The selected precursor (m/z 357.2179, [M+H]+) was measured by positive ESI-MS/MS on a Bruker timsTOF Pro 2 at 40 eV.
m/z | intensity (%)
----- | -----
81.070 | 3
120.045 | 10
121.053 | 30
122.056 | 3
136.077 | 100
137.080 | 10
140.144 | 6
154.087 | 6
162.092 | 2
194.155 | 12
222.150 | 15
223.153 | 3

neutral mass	356.2100
candidate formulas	C21H28N2O3 (+1.8 ppm), C18H35ClF2S (-2.8 ppm), C19H27F3N2O (+8.6 ppm); 42 CHNOPSFCl formulas within 10 ppm
formula	C21H28N2O3
fragments	222.150 C13H20NO2+; 194.155 C12H20NO+; 136.077 C8H10NO+; 121.053 C7H7NO+; 120.045 C7H6NO+
groups	amide; lactam; methoxy; benzene ring; piperidine
smiles	COc1ccccc1N1CC(C(=O)N2CCCC3CCCCC32)CC1=O
